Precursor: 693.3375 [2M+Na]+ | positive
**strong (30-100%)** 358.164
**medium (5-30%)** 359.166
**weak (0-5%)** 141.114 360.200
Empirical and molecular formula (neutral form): C19H21N5O. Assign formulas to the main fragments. 358.164 C19H21N5NaO+. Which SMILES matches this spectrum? Cc1cc(C#N)ccc1C(=O)N1CCCC1c1ccc(N(C)C)nn1. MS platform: Bruker timsTOF Pro 2. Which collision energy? 40 eV. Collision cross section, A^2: 267.3.
